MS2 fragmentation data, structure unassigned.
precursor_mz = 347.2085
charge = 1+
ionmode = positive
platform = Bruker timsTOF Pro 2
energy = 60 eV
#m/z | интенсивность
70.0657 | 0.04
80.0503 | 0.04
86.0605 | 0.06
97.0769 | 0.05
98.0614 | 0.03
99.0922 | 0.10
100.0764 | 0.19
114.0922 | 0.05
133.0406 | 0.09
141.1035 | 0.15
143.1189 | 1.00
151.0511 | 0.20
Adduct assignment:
[M+H]+
Predicted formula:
C18H26N4O3
Structure, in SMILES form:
O=C(NCc1ccnc(OCC2CC2)c1)N1CCN2CCOCC2C1
Name:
N-{[2-(cyclopropylmethoxy)pyridin-4-yl]methyl}-octahydropyrazino[2,1-c][1,4]oxazine-8-carboxamide
